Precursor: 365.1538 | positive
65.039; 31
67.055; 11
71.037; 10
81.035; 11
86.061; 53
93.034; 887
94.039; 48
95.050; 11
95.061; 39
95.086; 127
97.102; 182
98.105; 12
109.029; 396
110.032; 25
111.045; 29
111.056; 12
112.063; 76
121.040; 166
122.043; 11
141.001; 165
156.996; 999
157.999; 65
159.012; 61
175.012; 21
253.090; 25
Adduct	[M+H]+
Neutral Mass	364.1457
Candidate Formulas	C18H24N2O4S (+2.3 ppm), C13H22ClF5N4 (+3.3 ppm), C18H27ClF2OS (+7.1 ppm), C15H25F5O2S (-8.3 ppm); 89 CHNOPSFCl formulas within 10 ppm
Formula	C18H24N2O4S
Groups	sulfonamide, benzene ring
Smiles	Cc1noc(NS(=O)(=O)c2ccc(OCC3CCCCC3)cc2)c1C
Instrument	Bruker timsTOF Pro 2
Collision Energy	40 eV
Ccs	201.6
